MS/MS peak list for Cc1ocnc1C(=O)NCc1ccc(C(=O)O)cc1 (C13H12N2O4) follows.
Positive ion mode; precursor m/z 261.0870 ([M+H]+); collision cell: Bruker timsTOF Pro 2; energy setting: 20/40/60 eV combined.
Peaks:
strong (>30%): 107.050 135.045
medium (5-30%): 77.039
weak (<5%): 79.054 110.024 218.082
